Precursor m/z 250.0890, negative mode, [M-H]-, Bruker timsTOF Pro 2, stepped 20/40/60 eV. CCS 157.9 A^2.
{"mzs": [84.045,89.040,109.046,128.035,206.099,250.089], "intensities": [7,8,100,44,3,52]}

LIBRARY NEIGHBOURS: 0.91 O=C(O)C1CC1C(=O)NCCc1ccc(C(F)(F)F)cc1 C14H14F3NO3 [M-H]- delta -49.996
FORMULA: C13H14FNO3
FRAGMENTS: 128.035 C5H6NO3-; 109.046 C7H6F-; 89.040 C7H5-
SMILES: O=C(O)C1CC1C(=O)NCCc1cccc(F)c1
